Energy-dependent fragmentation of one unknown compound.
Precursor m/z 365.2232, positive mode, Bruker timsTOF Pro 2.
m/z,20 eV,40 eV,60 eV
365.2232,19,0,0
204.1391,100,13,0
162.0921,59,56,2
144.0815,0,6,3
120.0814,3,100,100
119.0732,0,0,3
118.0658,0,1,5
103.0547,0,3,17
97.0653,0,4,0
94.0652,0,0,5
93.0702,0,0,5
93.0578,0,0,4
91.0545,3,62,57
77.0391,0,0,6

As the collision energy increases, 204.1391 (C13H18NO+) gives way to 120.0814 (C8H10N+) as the dominant ion.
{"adduct": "[M+H]+", "fragments": "204.1391 C13H18NO+, 162.0921 C10H12NO+, 120.0814 C8H10N+, 103.0547 C8H7+, 91.0545 C7H7+", "formula": "C23H28N2O2", "smiles": "CC(=O)Nc1cccc(C(C)N(Cc2ccccc2)C(=O)C2CCCC2)c1"}
